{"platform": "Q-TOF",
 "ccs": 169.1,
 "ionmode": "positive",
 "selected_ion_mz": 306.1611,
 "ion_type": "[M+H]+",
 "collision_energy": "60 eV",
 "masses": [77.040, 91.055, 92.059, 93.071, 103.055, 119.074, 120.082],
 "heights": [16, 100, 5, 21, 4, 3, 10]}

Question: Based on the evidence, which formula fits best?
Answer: C19H19N3O
Question: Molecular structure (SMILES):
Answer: O=C(Cc1ccccc1)NCc1ccc(Cn2cccn2)cc1
